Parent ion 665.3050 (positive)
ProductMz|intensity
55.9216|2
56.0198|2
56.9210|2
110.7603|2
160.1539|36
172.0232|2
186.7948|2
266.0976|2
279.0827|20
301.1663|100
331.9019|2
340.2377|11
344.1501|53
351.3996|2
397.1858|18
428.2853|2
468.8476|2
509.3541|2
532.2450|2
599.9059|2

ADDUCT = [2M+Na]+
FORMULA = C17H23NO5
SMILES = CCOc1ccc(C(=O)N2CCC(C)(C(=O)O)C2)cc1OCC
NAME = 1-(3,4-diethoxybenzoyl)-3-methylpyrrolidine-3-carboxylic acid
INSTRUMENT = Bruker timsTOF Pro 2
COLLISION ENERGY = 60 eV
CCS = 253.1
